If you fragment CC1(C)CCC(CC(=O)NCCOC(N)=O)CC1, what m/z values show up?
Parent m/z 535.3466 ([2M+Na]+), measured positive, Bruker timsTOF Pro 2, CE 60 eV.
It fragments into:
> 30 %: 196.170 [C12H22NO+]	279.168 [C13H24N2NaO3+]
≤ 5 %: 84.006 [CH3NNaO2+]	218.152 [C12H21NNaO+]
Collision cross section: 232.1
